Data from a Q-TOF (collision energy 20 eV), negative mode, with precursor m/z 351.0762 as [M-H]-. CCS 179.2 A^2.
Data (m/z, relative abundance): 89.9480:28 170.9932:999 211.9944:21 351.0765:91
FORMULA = C15H17FN4OS2
SMILES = C=CCNc1nnc(SCC(=O)N(C)Cc2ccc(F)cc2)s1
NAME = N-[(4-fluorophenyl)methyl]-N-methyl-2-({5-[(prop-2-en-1-yl)amino]-1,3,4-thiadiazol-2-yl}sulfanyl)acetamide
